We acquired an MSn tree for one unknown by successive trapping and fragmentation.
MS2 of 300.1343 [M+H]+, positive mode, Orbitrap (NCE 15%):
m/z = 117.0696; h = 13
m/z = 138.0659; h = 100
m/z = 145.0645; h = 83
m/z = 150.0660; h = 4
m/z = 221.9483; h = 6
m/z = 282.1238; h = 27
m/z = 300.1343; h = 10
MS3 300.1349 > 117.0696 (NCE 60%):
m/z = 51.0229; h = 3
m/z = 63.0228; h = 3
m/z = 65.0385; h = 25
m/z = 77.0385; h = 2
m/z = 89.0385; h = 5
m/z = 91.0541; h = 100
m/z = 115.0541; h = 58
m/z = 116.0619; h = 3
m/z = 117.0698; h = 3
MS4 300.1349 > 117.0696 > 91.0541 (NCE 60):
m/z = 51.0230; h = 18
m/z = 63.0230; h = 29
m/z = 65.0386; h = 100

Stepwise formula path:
C16H18N3O3+ -(C7H9N3O3)-> C9H9+ -(C2H2)-> C7H7+
FORMULA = C16H17N3O3
NAME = 2-benzyl-3-[(6-methylpyrimidin-4-yl)formamido]propanoic acid
SMILES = Cc1cc(C(=O)NCC(Cc2ccccc2)C(=O)O)ncn1
